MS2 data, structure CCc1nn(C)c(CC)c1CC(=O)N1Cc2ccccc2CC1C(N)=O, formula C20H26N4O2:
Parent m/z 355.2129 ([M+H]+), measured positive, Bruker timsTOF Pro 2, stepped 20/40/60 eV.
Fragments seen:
Product m/z: 123.092,132.081,136.100,151.124,179.118,310.192,338.187,355.213
Abundance: 13,22,6,100,39,13,13,12
CCS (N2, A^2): 189.9
